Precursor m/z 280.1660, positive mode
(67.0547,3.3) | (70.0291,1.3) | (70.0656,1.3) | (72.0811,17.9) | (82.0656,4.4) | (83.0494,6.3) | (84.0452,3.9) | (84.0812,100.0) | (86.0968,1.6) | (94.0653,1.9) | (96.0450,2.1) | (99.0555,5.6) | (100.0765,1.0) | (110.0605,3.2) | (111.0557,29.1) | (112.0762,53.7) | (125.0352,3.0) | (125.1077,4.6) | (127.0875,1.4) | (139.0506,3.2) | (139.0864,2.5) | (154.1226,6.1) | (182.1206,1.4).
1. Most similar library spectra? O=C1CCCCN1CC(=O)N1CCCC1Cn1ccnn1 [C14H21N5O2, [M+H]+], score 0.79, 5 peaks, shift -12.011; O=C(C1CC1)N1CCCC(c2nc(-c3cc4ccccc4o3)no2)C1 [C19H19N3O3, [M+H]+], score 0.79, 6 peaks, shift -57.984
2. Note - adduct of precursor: [M+H]+
3. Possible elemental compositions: C14H21N3O3 (+1.5 ppm), C12H23F2N3S (+2.3 ppm), C13H26ClNO3 (-5.0 ppm), C8H22N7O2P (+5.2 ppm), C12H18FN7 (-7.3 ppm); 10 CHNOPSFCl formulas within 10 ppm
4. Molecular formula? C14H21N3O3
5. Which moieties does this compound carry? amide, tertiary amine
6. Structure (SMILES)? Cc1cc(NC(=O)CN(CC2CCOC2)C2CC2)no1
7. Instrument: Bruker timsTOF Pro 2
8. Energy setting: 40 eV
9. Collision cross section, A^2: 166.3
